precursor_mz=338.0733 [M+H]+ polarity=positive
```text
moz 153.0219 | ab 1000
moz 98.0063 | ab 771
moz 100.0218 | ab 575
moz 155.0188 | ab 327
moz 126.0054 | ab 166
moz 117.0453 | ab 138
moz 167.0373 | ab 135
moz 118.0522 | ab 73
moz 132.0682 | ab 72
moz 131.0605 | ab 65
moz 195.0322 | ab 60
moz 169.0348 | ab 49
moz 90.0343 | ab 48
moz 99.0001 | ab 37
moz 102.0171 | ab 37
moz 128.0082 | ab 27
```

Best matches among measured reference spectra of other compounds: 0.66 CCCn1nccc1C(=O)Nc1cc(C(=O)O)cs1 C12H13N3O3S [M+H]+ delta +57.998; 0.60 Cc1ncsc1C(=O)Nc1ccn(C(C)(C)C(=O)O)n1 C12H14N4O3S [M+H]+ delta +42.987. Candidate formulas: C10H19ClF2NO5P (+0.8 ppm), C19H13FNO2P (-2.3 ppm), C15H16ClN3O2S (+2.5 ppm), C8H21ClN3O5PS (+9.5 ppm); 97 CHNOPSFCl formulas within 10 ppm. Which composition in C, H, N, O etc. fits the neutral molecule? C15H16ClN3O2S. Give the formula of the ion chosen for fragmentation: C15H17ClN3O2S+. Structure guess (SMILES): c1(N2CCOCC2)c(Cl)cccc1NC(=O)c1cnc(C)s1. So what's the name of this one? N-[3-chloro-2-(morpholin-4-yl)phenyl]-2-methyl-1,3-thiazole-5-carboxamide. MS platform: Bruker timsTOF Pro 2. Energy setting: 60 eV. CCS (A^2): 178.7.
